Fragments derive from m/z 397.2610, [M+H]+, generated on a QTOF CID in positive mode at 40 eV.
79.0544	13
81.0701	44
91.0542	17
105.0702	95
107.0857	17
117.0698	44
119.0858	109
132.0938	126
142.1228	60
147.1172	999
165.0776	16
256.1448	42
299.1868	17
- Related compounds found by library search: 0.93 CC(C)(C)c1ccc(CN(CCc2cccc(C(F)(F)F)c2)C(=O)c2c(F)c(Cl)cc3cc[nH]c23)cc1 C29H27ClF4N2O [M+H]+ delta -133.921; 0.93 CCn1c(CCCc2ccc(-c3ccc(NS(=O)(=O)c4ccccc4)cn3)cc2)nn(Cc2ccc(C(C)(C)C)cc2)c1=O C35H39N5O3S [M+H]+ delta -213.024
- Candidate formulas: C23H32N4O2 (+3.0 ppm), C22H36O6 (+6.4 ppm), C17H37ClN4O4 (+8.6 ppm), C21H31F3N4 (+9.2 ppm); 43 CHNOPSFCl formulas within 10 ppm
- Deduce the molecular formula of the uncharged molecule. C23H32N4O2
- Fragment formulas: 256.1448 C15H18N3O+, 147.1172 C11H15+, 142.1228 C8H16NO+, 132.0938 C10H12+, 119.0858 C9H11+, 117.0698 C9H9+, 105.0702 C8H9+, 81.0701 C6H9+
- Determine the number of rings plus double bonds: 10
- Functional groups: urea, benzene ring, pyrazole
- Please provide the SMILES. CC(C)(C)c1ccc(Cn2nccc2NC(=O)N2CCOCC3(CCC3)C2)cc1
